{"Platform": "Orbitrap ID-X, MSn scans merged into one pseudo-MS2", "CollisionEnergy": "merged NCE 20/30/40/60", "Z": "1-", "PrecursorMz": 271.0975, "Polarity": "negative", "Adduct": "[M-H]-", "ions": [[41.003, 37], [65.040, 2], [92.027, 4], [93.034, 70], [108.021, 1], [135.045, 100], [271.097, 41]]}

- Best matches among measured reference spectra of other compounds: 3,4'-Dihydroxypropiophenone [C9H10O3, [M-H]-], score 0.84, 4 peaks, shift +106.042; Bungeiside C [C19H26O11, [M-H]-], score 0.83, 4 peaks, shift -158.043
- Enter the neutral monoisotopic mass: 272.1049
- Which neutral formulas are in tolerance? C16H16O4 (-0.3 ppm), C7H10F2N10 (-3.7 ppm), C11H16F4O3 (+4.5 ppm); 16 CHNOPSFCl formulas within 5 ppm
- Which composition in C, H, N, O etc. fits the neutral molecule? C16H16O4
- Biosynthetic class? Shikimates and Phenylpropanoids; Flavonoids
- Name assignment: Loureirin C
- Structure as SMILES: COc1cc(O)ccc1CCC(=O)c1ccc(O)cc1
- What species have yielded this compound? Dracaena draco, Dracaena cochinchinensis and 2 more
